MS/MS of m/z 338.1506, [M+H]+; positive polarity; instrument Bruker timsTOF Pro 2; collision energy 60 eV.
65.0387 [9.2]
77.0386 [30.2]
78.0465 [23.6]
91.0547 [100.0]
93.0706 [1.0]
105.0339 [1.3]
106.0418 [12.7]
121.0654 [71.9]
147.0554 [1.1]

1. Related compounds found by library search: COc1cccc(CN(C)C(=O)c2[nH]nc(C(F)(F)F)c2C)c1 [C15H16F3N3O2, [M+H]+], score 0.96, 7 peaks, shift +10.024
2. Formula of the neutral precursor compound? C19H19N3O3
3. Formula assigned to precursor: C19H20N3O3+
4. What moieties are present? methoxy; benzene ring
5. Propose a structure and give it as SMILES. COc1cccc(CNc2nccn(-c3ccc(OC)cc3)c2=O)c1
